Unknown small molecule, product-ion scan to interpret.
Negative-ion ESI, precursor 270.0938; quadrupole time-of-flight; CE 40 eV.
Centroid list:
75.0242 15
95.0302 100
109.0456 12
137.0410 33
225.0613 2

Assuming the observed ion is [M-H]-, M is 270.0938 + 1.0073 = 271.1011 Da.
Of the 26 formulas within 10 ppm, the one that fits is C16H14FNO2 (+0.8 ppm, RDBE 10).
Taking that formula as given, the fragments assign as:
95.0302 C6H4F-, loss of C10H9NO2
75.0242 C6H3-, loss of C10H10FNO2
Product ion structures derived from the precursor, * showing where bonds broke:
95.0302 *c1cccc(F)c1
75.0242 *c1ccccc1
So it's O=C(NC1(c2ccccc2)COC1)c1cccc(F)c1, which fits C16H14FNO2.
Positional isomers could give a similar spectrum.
